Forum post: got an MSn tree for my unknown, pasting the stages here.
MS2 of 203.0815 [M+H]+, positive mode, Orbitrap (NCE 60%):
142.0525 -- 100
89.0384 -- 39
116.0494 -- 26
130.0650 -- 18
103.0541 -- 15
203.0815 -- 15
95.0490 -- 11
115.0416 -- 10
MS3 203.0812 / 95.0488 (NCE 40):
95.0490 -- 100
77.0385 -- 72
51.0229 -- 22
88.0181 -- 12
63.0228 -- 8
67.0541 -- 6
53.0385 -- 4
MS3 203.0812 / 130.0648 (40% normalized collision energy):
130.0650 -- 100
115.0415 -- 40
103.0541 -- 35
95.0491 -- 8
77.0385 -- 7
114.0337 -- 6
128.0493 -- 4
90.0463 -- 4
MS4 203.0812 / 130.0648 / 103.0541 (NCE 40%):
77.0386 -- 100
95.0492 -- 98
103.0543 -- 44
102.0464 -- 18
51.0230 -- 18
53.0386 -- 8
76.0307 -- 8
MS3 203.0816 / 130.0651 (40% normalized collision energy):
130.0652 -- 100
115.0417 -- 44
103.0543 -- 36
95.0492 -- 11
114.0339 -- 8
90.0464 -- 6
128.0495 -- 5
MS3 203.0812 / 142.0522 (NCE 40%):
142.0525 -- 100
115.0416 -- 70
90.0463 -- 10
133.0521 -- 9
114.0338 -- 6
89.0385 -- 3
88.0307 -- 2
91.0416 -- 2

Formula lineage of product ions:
C11H11N2O2+, minus C2H5O2 gives C9H6N2+
formula: C11H10N2O2
smiles: Cc1cc(C(=O)O)nn1-c1ccccc1
